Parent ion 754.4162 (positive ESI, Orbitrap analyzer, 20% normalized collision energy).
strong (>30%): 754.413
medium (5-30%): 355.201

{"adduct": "[M+H]+", "formula": "C43H55N5O7", "precursor_ion": "C43H56N5O7+", "fragments": "355.201 C21H27N2O3+", "rdbe": "19", "class": "Vinca alkaloids", "smiles": "c1ccc2[nH]c3c(c2c1)CCN1CC(CC(O)(CC)C1)CC3(C(=O)OC)c1cc2c(cc1OC)N(C)C1C(O)(C(N)=O)C(O)C3(CC)C=CCN4CCC21C43", "name": "Desacetylvinblastine amide", "reported_from": "Catharanthus roseus"}
